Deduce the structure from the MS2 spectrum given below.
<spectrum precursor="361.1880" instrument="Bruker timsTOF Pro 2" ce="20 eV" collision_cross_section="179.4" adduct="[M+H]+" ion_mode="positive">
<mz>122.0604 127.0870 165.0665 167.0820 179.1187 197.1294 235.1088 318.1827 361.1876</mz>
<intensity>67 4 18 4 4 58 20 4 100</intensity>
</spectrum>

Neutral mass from [M+H]+: 361.1880 - 1.0073 = 360.1807 Da.
We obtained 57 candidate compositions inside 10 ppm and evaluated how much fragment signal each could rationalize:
C11H24N10O2S +0.8 ppm, 100%
C18H24N4O4 +2.7 ppm, 100%
C13H25ClN8O2 +5.1 ppm, 100%
Parsimony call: C18H24N4O4 (+2.7 ppm, RDBE 9) beats C11H24N10O2S, which covers the fragments equally but needs more heteroatom kinds.
Interpreting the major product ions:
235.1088 C12H15N2O3+, loss of C6H10N2O
197.1294 C10H17N2O2+, loss of C8H8N2O2
179.1187 C10H15N2O+, loss of C8H10N2O3
167.0820 C8H11N2O2+, loss of C10H14N2O2
165.0665 C8H9N2O2+, loss of C10H16N2O2
127.0870 C6H11N2O+, loss of C12H14N2O3
122.0604 C7H8NO+, loss of C11H17N3O3
Spectrum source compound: COCCn1cc(C2OCCC2C(=O)NCc2ccc(OC)nc2)cn1, C18H24N4O4.
